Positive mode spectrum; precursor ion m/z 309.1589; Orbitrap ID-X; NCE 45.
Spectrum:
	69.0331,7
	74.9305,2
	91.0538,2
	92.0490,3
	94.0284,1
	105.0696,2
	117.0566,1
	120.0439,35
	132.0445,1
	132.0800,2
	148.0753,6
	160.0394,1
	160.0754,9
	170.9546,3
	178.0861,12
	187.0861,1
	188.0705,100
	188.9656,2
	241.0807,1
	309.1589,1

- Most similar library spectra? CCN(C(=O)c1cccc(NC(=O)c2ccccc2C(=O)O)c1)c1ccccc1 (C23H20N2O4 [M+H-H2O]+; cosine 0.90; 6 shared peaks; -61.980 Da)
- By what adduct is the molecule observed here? [M+H]+
- Neutral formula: C19H20N2O2
- Which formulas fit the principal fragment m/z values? 188.0705 C11H10NO2+; 160.0754 C10H10NO+; 120.0439 C7H6NO+
- Total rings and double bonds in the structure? 11
- Elucidated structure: CCN(C(=O)c1cccc(NC(=O)C2CC2)c1)c1ccccc1
